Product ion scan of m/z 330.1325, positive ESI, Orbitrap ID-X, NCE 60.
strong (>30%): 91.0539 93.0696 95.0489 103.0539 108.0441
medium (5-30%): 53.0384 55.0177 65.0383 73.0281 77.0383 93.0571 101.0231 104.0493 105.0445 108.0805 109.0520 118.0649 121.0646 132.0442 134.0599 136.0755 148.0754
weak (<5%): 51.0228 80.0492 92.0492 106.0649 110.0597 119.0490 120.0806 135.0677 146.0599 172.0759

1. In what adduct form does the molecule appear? [M+H]+
2. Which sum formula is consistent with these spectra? C18H19NO5
3. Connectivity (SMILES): C(CC(=O)O)C(=O)Nc1ccc(OCCOc2ccccc2)cc1
4. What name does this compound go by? 4-oxo-4-[4-(2-phenoxyethoxy)anilino]butanoic acid
